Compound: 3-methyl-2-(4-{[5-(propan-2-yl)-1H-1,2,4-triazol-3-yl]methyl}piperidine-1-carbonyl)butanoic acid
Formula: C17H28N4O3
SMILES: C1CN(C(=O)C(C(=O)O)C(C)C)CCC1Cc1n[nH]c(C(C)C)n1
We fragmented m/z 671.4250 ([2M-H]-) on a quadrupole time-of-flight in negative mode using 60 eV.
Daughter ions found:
190.1364 (7, C11H16N3-), 207.1616 (63, C11H19N4-), 291.2193 (100, C16H27N4O-)
CCS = 278.2
